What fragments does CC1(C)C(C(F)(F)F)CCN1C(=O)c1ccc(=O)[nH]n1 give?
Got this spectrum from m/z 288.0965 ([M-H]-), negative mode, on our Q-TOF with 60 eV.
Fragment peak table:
92.9982:188; 95.0253:999 "C4H3N2O-"; 106.0658:307 "C7H8N-"; 124.0565:112 "C7H7FN-"; 126.0722:192 "C7H9FN-"; 130.0665:117; 198.0563:123; 218.0805:102
Ion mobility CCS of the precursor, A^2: 162.7
